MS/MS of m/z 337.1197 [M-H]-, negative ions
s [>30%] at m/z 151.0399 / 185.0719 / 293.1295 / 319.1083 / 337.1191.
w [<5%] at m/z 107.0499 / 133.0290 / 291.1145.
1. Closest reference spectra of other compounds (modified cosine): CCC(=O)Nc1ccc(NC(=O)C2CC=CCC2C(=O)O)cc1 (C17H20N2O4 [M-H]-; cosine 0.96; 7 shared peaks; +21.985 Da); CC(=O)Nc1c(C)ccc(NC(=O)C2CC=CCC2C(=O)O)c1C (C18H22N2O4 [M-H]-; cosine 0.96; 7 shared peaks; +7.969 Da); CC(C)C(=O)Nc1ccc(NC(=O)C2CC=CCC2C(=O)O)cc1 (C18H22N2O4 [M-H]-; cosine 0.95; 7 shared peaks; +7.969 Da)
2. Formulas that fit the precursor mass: C19H18N2O4 (+0.9 ppm), C13H20F2N2O6 (-5.8 ppm), C19H18F4O (-7.1 ppm), C9H19ClF4N6O (+7.3 ppm), C14H21ClF6 (+10.0 ppm); 72 CHNOPSFCl formulas within 10 ppm
3. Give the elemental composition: C19H18N2O4
4. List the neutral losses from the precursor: H2O (water) to 319.1083, CO2 (carbon dioxide) to 293.1295
5. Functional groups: carboxylic acid; amide; benzene ring; pyridine
6. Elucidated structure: O=C(O)C1CC=CCC1C(=O)Nc1ccc(Oc2ccncc2)cc1
7. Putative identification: 6-{[4-(pyridin-4-yloxy)phenyl]carbamoyl}cyclohex-3-ene-1-carboxylic acid
8. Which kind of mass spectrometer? Bruker timsTOF Pro 2
9. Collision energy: 20 eV
10. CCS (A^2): 188.1
